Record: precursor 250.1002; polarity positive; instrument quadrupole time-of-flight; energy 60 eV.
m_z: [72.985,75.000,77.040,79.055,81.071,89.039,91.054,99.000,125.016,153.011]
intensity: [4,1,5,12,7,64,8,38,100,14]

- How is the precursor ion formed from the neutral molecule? [M+H-H2O]+
- Formula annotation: C14H18ClNO2
- Best-matching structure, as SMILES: N(CC1(O)CCCC1)C(=O)c1cccc(C)c1Cl
